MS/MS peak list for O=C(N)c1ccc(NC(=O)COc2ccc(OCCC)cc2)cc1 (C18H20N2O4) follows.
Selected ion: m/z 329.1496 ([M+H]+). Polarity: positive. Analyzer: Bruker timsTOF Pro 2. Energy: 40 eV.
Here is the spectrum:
over 30%: 177.0664 [C9H9N2O2+], 110.0364 [C6H6O2+], 160.0395 [C9H6NO2+], 120.0446 [C7H6NO+] | 5 to 30%: 109.0288 [C6H5O2+], 123.0442 [C7H7O2+], 134.0602 [C8H8NO+], 136.0638 [C7H8N2O+], 95.0496 [C6H7O+], 106.0654 [C7H8N+], 133.0522 [C8H7NO+], 105.0577 [C7H7N+], 132.0448 [C8H6NO+], 119.0362 [C7H5NO+], 93.0339 [C6H5O+], 94.0652 [C6H8N+], 92.0494 [C6H6N+], 104.0495 [C7H6N+] | up to 5%: 81.0342 [C5H5O+], 152.0840 [C9H12O2+]
